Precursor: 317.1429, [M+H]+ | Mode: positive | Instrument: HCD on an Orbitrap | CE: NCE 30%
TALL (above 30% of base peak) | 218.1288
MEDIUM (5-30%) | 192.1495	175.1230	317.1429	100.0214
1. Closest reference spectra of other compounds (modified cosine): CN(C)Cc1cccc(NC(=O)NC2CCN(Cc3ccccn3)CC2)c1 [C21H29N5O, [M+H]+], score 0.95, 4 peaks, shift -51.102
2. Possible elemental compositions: C16H20N4OS (-0.5 ppm), C13H26F2O2S2 (+4.4 ppm), C11H15F3N8 (-4.9 ppm); 23 CHNOPSFCl formulas within 5 ppm
3. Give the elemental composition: C16H20N4OS
4. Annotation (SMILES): O=C(NCC1CCN(c2ccccn2)CC1)Nc1cccs1
